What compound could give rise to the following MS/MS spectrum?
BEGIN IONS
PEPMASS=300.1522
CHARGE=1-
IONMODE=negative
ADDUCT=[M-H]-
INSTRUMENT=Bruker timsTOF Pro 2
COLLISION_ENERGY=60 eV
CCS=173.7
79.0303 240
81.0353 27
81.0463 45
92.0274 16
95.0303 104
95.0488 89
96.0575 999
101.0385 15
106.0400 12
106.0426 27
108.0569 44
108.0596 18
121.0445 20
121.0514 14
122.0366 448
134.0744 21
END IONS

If [M-H]- is correct, the neutral compound is 300.1522 + 1.0073 = 301.1595 Da.
My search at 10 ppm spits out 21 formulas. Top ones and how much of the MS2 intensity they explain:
C17H20FN3O +1.4 ppm, 100%
C14H21F2N3O2 -2.3 ppm, 100%
C15H25FNO2P -4.0 ppm, 99%
C12H23N5O2S +7.4 ppm, 100%
C14H24FN3OS -9.7 ppm, 100%
Peak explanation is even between C17H20FN3O and C14H21F2N3O2. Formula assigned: C17H20FN3O (+1.4 ppm, RDBE 9).
MS2 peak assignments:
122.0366 C5H4N3O-, loss of C12H15F
108.0569 C5H6N3-, loss of C12H13FO
95.0303 C6H4F-, loss of C11H15N3O
81.0463 C4H5N2-, loss of C13H14FNO
79.0303 C4H3N2-, loss of C13H16FNO
The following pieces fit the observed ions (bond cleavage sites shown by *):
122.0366 *C(=O)Nc1c(C)cnn1*
108.0569 *Cn1ncc(C)c1N*
95.0303 *c1ccc(F)cc1
81.0463 *c1c(C)cnn1*
What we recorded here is N-[1-(cyclopropylmethyl)-4-methyl-1H-pyrazol-5-yl]-3-(4-fluorophenyl)propanamide, with formula C17H20FN3O and SMILES Cc1cnn(CC2CC2)c1NC(=O)CCc1ccc(F)cc1.
